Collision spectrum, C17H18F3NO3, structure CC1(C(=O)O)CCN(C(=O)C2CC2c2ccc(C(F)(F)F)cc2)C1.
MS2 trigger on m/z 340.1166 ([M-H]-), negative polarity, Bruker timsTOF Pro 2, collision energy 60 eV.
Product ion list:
strong (>30%): 145.0459 [C10H6F-] 125.0404
medium (5-30%): 211.0389 165.0549 [C9H9O3-] 145.0268 [C7H4F3-] 128.0726 [C6H10NO2-] 80.0495 [C5H6N-]
weak (<5%): 210.0537 [C11H7F3N-] 185.0558 165.0463 82.0662 [C5H8N-]
